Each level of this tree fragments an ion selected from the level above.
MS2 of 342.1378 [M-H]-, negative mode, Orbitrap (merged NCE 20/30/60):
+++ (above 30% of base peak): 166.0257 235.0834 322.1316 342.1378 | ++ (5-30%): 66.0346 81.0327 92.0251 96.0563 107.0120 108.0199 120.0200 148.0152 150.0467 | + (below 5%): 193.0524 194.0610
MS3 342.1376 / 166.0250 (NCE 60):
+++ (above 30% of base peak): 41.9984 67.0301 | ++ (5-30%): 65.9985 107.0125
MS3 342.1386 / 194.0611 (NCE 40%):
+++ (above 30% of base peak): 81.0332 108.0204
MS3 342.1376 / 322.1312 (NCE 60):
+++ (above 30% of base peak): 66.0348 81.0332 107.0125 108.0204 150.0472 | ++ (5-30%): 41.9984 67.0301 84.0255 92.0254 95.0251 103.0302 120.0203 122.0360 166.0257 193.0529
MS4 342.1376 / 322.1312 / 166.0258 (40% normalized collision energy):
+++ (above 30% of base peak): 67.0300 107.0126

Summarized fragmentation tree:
C14H18F2N5O3-, minus FH gives C14H17FN5O3-
Empirical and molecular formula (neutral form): C14H19F2N5O3. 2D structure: O=C(Cn1cc(NC(=O)N2CCC(F)(F)C2)cn1)N1CCOCC1.
